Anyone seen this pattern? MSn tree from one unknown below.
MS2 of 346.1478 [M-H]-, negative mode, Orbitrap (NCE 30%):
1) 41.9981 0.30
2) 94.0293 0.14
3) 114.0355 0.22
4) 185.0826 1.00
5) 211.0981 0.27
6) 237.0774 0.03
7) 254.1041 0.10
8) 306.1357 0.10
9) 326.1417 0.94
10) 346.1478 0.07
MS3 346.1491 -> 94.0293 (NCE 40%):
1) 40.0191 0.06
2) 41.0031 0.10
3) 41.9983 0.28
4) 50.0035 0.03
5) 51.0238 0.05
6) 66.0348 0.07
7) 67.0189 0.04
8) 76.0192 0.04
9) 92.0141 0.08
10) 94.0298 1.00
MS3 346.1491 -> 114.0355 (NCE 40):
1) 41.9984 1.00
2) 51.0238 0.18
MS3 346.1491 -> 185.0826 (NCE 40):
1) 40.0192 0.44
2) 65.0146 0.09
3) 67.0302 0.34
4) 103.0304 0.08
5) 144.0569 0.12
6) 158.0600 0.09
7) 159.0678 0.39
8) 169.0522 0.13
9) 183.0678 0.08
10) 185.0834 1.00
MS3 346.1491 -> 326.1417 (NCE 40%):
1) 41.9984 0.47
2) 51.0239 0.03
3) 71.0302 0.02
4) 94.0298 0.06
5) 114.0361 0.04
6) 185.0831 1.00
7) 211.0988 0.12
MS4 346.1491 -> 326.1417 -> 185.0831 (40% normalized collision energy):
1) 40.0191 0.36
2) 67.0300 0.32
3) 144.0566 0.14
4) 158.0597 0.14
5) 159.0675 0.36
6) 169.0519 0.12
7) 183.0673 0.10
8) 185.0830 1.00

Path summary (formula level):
C17H18F2N5O- -(C12H14F2N4)-> C5H4NO-
C17H18F2N5O- -(C7H9F2NO)-> C10H9N4-
C17H18F2N5O- -(FH)-> C17H17FN5O- -(C7H8FNO)-> C10H9N4-
FORMULA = C17H19F2N5O
SMILES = C=CCC(F)(F)C(=O)N1CCN(c2cc(-c3cccnc3)[nH]n2)CC1
